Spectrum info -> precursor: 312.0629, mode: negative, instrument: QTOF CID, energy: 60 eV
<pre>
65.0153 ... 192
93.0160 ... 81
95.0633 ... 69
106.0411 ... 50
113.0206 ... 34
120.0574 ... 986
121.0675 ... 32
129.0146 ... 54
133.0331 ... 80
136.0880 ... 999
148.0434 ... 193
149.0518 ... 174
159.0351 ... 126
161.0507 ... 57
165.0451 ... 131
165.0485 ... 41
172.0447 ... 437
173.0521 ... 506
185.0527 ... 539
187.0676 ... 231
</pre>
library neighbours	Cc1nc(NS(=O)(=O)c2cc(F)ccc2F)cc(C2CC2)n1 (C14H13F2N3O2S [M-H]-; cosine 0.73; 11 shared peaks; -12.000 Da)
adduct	[M-H]-
candidate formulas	C13H13F2N3O2S (+1.7 ppm), C16H12FN3OS (+5.3 ppm), C13H8FN7O2 (-6.9 ppm); 58 CHNOPSFCl formulas within 10 ppm
formula	C13H13F2N3O2S
fragments	136.0880 C7H10N3-; 113.0206 C6H3F2-; 106.0411 C5H4N3-
groups	sulfonamide; benzene ring; pyrimidine; aryl fluoride
smiles	CCc1cc(NS(=O)(=O)c2ccc(F)cc2F)nc(C)n1
